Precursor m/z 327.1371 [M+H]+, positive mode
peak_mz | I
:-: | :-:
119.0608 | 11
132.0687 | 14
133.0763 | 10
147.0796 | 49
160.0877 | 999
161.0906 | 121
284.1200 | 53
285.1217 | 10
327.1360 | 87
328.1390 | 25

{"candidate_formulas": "C16H15FN6O (+2.1 ppm), C15H25ClF2OS (+4.8 ppm), C14H25F2O2PS (+5.3 ppm); 54 CHNOPSFCl formulas within 10 ppm", "formula": "C16H15FN6O", "name": "N-(2-fluorophenyl)-2-{[3-(5-methyl-1H-1,2,3,4-tetrazol-1-yl)phenyl]amino}acetamide", "smiles": "Cc1nnnn1-c1cccc(NCC(=O)Nc2ccccc2F)c1", "instrument": "Bruker timsTOF Pro 2", "collision_energy": "20 eV", "ccs": "176.0"}
